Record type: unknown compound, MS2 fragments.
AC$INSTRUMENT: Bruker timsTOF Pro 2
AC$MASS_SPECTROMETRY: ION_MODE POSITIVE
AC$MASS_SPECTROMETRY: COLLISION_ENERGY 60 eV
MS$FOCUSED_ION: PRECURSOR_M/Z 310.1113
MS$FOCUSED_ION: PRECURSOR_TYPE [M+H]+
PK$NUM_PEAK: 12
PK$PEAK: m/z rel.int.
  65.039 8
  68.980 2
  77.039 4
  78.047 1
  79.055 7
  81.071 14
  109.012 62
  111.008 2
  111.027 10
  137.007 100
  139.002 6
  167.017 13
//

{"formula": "C15H19NO4S", "smiles": "O=C(NC1CCC(C(=O)O)CC1)c1cc2c(s1)CCOC2"}
